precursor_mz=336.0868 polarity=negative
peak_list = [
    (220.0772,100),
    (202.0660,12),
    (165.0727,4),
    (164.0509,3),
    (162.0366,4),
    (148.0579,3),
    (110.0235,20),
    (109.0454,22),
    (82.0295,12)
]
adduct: [M+HCOO]-
neutral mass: 291.0882
formula: C13H13F4NO2
fragments: 220.0772 C12H11FNO2-, 110.0235 C5H4NO2-, 109.0454 C7H6F-
groups: amide, alcohol, benzene ring, pyrrolidine, trifluoromethyl, aryl fluoride
smiles: Cc1ccc(F)cc1C(=O)N1CCC(O)(C(F)(F)F)C1
instrument: Bruker timsTOF Pro 2
collision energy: 40 eV
ccs: 175.3
